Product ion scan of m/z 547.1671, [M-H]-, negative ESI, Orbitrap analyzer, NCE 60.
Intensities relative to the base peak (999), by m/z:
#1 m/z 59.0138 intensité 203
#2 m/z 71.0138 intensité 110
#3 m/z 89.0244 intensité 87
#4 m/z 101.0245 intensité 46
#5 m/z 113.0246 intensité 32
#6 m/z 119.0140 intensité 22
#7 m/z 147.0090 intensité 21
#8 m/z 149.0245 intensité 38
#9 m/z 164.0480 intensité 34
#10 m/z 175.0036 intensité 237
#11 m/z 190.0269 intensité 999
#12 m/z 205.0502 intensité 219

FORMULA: C23H32O15
NAME: Sibiricose A6
SMILES: COc1cc(C=CC(=O)OC2C(O)C(CO)OC2(CO)OC2OC(CO)C(O)C(O)C2O)cc(OC)c1O
MAIN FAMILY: Polygalaceae
